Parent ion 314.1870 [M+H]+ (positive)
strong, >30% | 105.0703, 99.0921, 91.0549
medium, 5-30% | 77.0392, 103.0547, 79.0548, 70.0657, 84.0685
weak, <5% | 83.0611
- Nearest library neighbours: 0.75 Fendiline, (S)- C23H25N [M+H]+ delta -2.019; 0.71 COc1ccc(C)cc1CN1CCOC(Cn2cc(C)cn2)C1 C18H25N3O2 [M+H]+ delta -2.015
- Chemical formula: C18H23N3O2
- What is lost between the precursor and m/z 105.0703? C10H15N3O2
- Structural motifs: amide; tertiary amine; benzene ring; piperazine
- In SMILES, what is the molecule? Cc1cc(CN2CCN(C(=O)CCc3ccccc3)CC2)no1
- Any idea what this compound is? 1-{4-[(5-methyl-1,2-oxazol-3-yl)methyl]piperazin-1-yl}-3-phenylpropan-1-one
- Instrument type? Bruker timsTOF Pro 2
- Energy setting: 60 eV
- Collision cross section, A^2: 172.7
